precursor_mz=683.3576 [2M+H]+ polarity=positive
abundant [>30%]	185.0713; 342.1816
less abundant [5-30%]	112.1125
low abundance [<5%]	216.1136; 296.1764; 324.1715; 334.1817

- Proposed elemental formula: C19H23N3O3
- Main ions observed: 342.1816 C19H24N3O3+; 296.1764 C18H22N3O+; 216.1136 C12H14N3O+; 185.0713 C11H9N2O+; 112.1125 C7H14N+
- SMILES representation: Cc1nn(-c2ccccc2)cc1C(=O)N(C)C1(C(=O)O)CCCCC1
- MS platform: Bruker timsTOF Pro 2
- Energy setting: 40 eV
- Collision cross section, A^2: 257.9
